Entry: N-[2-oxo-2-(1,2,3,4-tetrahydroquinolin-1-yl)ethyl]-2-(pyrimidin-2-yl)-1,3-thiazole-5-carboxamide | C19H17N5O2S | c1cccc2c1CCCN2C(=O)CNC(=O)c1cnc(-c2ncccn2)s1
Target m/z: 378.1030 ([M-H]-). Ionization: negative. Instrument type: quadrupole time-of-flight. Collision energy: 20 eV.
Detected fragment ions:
strong (>30%): 162.0134 [C7H4N3S-] 215.0828 [C12H11N2O2-]
medium (5-30%): 81.9944 [C3NO2-] 142.0441 245.0139 [C10H5N4O2S-] 310.0800 378.1018 [C19H16N5O2S-]
CCS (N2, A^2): 195.8
